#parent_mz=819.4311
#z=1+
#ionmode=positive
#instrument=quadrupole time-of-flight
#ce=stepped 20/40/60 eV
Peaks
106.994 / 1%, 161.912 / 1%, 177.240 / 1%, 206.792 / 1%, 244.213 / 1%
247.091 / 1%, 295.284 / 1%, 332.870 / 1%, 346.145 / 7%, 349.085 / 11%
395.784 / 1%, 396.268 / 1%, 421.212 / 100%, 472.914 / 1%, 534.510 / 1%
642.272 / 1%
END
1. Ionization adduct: [2M+Na]+
2. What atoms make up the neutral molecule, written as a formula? C23H30N2O4
3. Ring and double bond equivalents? 10
4. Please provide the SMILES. CCC(CC)(C(=O)N1CCC(Oc2cccnc2)C1)c1ccc(OC)c(OC)c1
